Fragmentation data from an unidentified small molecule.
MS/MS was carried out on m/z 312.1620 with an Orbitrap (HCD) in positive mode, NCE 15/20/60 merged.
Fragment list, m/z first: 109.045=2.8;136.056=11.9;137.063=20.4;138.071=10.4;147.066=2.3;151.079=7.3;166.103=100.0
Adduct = [M+H]+
Neutral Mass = 311.1546
Precursor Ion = C17H19FN5+
Fragments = 166.103 C10H13FN+, 151.079 C9H10FN+, 138.071 C8H9FN+, 137.063 C8H8FN+, 136.056 C8H7FN+
Diagnostic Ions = 109.045 = fluorobenzyl
Formula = C17H18FN5
Rdbe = 11
Groups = aniline nitrogen, benzene ring, aryl fluoride
Smiles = CCc1cc(NC(C)c2nnnn2-c2ccccc2)ccc1F
